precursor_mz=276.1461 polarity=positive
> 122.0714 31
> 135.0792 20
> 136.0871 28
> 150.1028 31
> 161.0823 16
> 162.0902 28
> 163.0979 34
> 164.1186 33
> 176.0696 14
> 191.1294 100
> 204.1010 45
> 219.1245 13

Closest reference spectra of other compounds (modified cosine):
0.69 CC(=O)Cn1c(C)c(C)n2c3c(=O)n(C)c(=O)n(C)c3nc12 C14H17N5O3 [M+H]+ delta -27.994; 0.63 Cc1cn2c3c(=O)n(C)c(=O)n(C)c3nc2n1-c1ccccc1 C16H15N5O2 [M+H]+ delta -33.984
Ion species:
[M+H]+
Mass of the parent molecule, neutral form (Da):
275.1382
Elemental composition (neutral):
C13H17N5O2
Elemental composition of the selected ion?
C13H18N5O2+
Assign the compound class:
Imidazopyrimidines / Purines and purine derivatives
2D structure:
c1(C)c(C)n(CC)c2nc3c(c(=O)n(C)c(=O)n3C)n12
MS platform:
Orbitrap ID-X
Energy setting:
60% (normalized)
